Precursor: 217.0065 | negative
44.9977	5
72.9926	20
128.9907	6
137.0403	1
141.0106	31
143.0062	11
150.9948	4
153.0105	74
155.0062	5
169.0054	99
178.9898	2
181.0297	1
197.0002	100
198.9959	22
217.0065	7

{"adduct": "[M-H]-", "neutral_mass": "218.0146", "candidate_formulas": "C7H4F2N2O4 (-0.6 ppm), C11H7O3P (+2.3 ppm), C8H8FO4P (-3.0 ppm), C9H8ClFO3 (-3.8 ppm), C10H3FN2O3 (+4.6 ppm); 10 CHNOPSFCl formulas within 5 ppm", "formula": "C9H8ClFO3", "fragments": "197.0002 C9H6ClO3-, 169.0054 C8H6ClO2-, 153.0105 C8H6ClO-, 150.9948 C8H4ClO-, 128.9907 C6H3ClF-, 72.9926 C2HO3-, 44.9977 CHO2-", "groups": "carboxylic acid, alcohol, benzene ring, aryl fluoride, aryl chloride", "smiles": "O=C(O)C(O)Cc1c(F)cccc1Cl", "instrument": "Orbitrap ID-X", "collision_energy": "NCE 15/20/60 merged"}
